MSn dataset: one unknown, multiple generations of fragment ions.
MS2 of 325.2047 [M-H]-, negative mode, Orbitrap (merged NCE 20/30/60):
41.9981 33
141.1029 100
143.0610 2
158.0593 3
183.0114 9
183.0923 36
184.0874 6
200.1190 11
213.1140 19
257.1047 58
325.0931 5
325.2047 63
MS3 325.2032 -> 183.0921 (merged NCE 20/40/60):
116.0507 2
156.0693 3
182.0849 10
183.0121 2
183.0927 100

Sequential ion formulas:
C19H25N4O- -(C7H14N2O)-> C12H11N2-
Determine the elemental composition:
C19H26N4O
Translate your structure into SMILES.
CCC(NC(=O)CCC1CCNC1)c1ncc(-c2ccccc2)[nH]1
